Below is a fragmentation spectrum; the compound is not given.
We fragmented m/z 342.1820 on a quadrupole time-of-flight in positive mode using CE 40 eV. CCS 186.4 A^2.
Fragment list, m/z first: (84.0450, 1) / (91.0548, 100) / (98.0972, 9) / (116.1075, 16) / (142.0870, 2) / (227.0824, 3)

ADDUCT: [M+H]+
FORMULA: C19H23N3O3
SMILES: CC1CN(C(=O)Nc2cccn(Cc3ccccc3)c2=O)CC(C)O1
